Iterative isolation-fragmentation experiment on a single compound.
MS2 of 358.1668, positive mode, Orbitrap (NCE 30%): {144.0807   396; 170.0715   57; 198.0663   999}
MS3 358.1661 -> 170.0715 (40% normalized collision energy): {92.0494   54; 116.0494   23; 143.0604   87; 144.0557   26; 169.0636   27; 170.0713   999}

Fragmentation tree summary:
C21H20N5O+ -(C11H12N2O)-> C10H8N3+
adduct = [M+H]+
formula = C21H19N5O
class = Benzene and substituted derivatives / Benzoic acids and derivatives
smiles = O=C(NCCc1c[nH]c2ccccc12)c1cccc(Nc2ncccn2)c1
